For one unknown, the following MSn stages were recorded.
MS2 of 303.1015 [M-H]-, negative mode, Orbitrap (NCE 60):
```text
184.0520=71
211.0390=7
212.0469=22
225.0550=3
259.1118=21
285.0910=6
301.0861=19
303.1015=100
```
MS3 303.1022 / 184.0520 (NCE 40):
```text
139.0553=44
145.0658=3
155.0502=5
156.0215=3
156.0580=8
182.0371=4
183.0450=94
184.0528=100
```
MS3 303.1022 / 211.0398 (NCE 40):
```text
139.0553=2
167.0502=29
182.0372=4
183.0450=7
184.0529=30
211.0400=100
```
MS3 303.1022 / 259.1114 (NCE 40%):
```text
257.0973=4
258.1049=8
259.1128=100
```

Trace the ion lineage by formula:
C20H15O3-, minus C8H7O gives C12H8O2-
C20H15O3-, minus C7H8 gives C13H7O3-
C20H15O3-, minus CO2 gives C19H15O-
1. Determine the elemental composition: C20H16O3
2. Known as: 2-benzyl-3,9-dihydroxy-7,8-dihydro-1H-phenalen-1-one
3. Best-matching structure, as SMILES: c1ccccc1Cc1c(O)c2c3c(cccc3c1O)CCC2=O
